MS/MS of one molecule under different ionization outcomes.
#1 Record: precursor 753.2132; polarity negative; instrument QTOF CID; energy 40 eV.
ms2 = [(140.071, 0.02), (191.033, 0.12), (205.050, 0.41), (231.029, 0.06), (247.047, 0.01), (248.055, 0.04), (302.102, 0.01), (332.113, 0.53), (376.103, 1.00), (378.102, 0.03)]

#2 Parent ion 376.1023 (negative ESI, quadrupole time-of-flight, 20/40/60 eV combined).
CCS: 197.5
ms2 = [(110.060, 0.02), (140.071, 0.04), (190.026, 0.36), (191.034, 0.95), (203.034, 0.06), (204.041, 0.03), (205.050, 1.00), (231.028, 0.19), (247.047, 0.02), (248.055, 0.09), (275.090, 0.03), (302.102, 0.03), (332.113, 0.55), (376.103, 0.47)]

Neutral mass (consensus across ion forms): 377.1102 from 753.2132 as [2M-H]-; 377.1096 from 376.1023 as [M-H]-
Question: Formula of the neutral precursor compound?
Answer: C19H20FNO4S
Question: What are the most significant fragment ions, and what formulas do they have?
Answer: from the [2M-H]- precursor, 376.103 C19H19FNO4S-, 332.113 C18H19FNO2S-, 248.055 C13H11FNOS-, 231.029 C13H8FOS-, 191.033 C11H8FS-
Question: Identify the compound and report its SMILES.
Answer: Cc1cc(C(=O)N(CC(=O)O)C2CCOCC2)sc1-c1ccc(F)cc1
Question: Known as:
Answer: 2-{1-[5-(4-fluorophenyl)-4-methylthiophen-2-yl]-N-(oxan-4-yl)formamido}acetic acid
